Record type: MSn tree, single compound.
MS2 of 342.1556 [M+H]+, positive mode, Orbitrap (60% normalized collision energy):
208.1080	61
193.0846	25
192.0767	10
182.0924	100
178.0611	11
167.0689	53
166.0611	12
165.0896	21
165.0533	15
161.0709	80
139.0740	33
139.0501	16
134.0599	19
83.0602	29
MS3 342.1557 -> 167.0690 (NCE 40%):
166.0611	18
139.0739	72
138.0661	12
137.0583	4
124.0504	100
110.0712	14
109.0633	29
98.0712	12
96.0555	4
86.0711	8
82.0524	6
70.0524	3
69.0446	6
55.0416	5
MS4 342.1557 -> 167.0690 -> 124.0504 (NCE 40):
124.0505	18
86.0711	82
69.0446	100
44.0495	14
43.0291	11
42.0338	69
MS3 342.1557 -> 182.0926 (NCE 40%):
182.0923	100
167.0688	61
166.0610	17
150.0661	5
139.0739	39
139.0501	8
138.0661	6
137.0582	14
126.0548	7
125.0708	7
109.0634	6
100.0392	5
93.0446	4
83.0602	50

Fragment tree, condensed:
C17H20N5O3+ -(C10H11N2O)-> C7H9N3O2+ -(C2H3O)-> C5H6N3O+
C17H20N5O3+ -(C9H8N2O)-> C8H12N3O2+
{"formula": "C17H19N5O3", "smiles": "COc1cc(OC)nc(N2CCN(c3nc4ccccc4o3)CC2)n1", "name": "2-[4-(4,6-dimethoxypyrimidin-2-yl)piperazin-1-yl]-1,3-benzoxazole"}
